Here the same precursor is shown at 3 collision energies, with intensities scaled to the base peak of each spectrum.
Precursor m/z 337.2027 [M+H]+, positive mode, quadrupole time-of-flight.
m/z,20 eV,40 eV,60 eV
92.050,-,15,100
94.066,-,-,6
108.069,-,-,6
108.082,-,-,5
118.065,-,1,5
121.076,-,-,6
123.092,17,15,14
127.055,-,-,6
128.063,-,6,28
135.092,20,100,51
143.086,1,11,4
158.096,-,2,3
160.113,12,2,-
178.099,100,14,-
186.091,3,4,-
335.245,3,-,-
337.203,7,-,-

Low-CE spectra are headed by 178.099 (C9H12N3O+); high-CE spectra are headed by 92.050 (C6H6N+).
fragments: 178.099 C9H12N3O+; 160.113 C11H14N+; 143.086 C11H11+; 135.092 C8H11N2+; 128.063 C10H8+; 123.092 C7H11N2+; 92.050 C6H6N+
formula: C20H24N4O
smiles: CN(C)c1ncccc1CNC(=O)N1Cc2ccccc2C2(CC2)C1
